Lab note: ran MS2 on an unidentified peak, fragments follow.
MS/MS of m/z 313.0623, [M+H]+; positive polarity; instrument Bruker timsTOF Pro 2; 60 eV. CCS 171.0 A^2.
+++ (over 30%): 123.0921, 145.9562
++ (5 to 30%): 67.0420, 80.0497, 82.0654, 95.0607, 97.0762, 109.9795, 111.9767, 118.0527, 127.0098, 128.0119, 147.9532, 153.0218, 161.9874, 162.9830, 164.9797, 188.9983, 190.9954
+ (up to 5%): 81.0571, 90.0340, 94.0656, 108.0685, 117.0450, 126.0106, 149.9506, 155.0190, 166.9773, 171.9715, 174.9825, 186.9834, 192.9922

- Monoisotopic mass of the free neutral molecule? 312.0545
- Which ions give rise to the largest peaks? 145.9562 C5H2Cl2N+, 123.0921 C7H11N2+, 109.9795 C5HClN+
- what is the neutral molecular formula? C13H14Cl2N4O
- Connectivity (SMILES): Cc1cc(C)n(C(C)C(=O)Nc2cc(Cl)c(Cl)cn2)n1
